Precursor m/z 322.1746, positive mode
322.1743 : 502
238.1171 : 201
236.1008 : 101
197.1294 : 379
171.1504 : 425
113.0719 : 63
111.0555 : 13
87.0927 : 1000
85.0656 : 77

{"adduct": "[M+H]+", "neutral_mass": "321.1664", "formula": "C14H22F3N3O2", "fragments": "238.1171 C9H15F3N3O+, 236.1008 C9H13F3N3O+, 197.1294 C10H17N2O2+, 171.1504 C9H19N2O+, 113.0719 C5H9N2O+, 87.0927 C4H11N2+, 85.0656 C5H9O+", "smiles": "CC(C)(C)C(=O)N1CCN(C(=O)NC2(C(F)(F)F)CC2)CC1", "name": "4-(2,2-dimethylpropanoyl)-N-[1-(trifluoromethyl)cyclopropyl]piperazine-1-carboxamide", "instrument": "Bruker timsTOF Pro 2", "collision_energy": "20 eV", "ccs": "168.3"}
